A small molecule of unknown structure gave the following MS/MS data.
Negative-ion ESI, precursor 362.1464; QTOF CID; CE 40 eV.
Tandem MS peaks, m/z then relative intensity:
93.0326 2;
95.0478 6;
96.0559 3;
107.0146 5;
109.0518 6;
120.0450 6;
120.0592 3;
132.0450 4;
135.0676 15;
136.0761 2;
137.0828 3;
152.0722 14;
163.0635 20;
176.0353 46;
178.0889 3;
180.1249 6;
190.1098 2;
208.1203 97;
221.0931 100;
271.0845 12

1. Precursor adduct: [M+HCOO]-
2. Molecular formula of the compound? C15H19N5O3
3. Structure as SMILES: Cc1nnc2n1CC(C(=O)N(C)C)N(C(=O)Cc1ccoc1)C2
